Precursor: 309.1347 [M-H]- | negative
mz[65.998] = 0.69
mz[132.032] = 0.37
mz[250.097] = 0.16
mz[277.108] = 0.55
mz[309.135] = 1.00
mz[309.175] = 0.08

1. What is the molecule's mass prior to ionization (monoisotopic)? 310.1430
2. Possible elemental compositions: C17H18N4O2 (-3.2 ppm), C11H23ClN4O4 (+3.8 ppm), C10H23N4O5P (+4.4 ppm); 17 CHNOPSFCl formulas within 5 ppm
3. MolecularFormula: C17H18N4O2
4. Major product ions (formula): 277.108 C16H13N4O-; 250.097 C15H12N3O-; 65.998 C3NO-
5. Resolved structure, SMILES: COC(=O)C(C#N)c1nc2ccccc2nc1N1CCCCC1
6. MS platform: Orbitrap ID-X
7. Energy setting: 45% (normalized)
